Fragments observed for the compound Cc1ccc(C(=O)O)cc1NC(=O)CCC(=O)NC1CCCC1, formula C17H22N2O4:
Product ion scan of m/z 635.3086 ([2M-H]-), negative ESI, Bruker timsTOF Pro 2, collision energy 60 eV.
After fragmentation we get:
STRONG [above 30% of base peak]: [150.056 [C8H8NO2-]]
MEDIUM [5-30%]: [106.068 [C7H8N-] 166.086 [C9H12NO2-] 232.060 [C12H10NO4-]]
WEAK [below 5%]: [317.152 [C17H21N2O4-]]
